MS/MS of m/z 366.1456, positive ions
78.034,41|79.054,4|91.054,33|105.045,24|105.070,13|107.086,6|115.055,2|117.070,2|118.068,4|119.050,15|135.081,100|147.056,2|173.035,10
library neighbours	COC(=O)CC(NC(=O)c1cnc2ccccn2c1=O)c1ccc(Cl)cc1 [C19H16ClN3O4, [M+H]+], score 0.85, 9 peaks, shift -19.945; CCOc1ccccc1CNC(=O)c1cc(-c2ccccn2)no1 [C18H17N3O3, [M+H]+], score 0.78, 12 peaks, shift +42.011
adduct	[M+H]+
neutral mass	365.1376
formula	C20H19N3O4
smiles	C(=O)(NC(CC(=O)OC)c1ccc(C)cc1)c1cnc2ccccn2c1=O
name	methyl 3-(4-methylphenyl)-3-({4-oxo-4H-pyrido[1,2-a]pyrimidin-3-yl}formamido)propanoate
instrument	Bruker timsTOF Pro 2
collision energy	60 eV
ccs	196.6
